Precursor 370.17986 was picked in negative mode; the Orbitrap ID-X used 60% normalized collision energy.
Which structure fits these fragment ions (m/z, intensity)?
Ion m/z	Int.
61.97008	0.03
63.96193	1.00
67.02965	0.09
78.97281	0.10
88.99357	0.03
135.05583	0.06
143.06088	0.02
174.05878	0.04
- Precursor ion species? [M-H]-
- what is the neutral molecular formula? C17H29N3O4S
- Structural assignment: COC1(CS(=O)(=O)NC2CC(Cn3cccn3)CC2O)CCCCC1
